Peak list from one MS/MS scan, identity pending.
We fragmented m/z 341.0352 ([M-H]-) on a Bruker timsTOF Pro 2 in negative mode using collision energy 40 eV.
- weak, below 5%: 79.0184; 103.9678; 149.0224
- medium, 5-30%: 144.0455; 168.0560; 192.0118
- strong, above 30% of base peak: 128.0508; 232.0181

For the [M-H]- case the neutral comes to 341.0352 + 1.0073 = 342.0425 Da.
10 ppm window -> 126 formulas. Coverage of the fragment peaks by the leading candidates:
C15H10N4O4S +0.6 ppm, 100%
C10H13F2N2O7P -1.1 ppm, 100%
C8H16ClN6O3PS -1.7 ppm, 100%
C12H11FN4O5S -2.8 ppm, 100%
C11H14F3N2O3PS +2.9 ppm, 100%
Equal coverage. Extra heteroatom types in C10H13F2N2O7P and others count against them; C15H10N4O4S stands (+0.6 ppm, RDBE 13).
Identify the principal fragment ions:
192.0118 C9H6NO2S-, loss of C6H3N3O2
128.0508 C9H6N-, loss of C6H3N3O4S
Substructure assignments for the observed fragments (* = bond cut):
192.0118 *S(=O)(=O)c1cccc2ncccc12
128.0508 *c1cccc2ncccc12
Assigned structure O=S(=O)(Nc1nnc(-c2ccco2)o1)c1cccc2ncccc12; molecular formula C15H10N4O4S.
Remember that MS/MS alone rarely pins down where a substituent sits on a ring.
